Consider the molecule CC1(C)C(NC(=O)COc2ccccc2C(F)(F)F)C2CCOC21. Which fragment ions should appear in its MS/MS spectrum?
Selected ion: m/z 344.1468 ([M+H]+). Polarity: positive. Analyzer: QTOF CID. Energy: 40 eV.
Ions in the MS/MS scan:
[67.0541, 48]
[69.0700, 132]
[77.0386, 42]
[79.0542, 222]
[81.0702, 113]
[83.0493, 205]
[83.0854, 52]
[91.0542, 208]
[95.0857, 307]
[97.0649, 297]
[97.1017, 44]
[105.0702, 91]
[107.0855, 303]
[125.0966, 999]
[127.0352, 45]
[132.0454, 98]
[143.0309, 96]
[152.0518, 93]
[175.0370, 23]
[200.0527, 35]
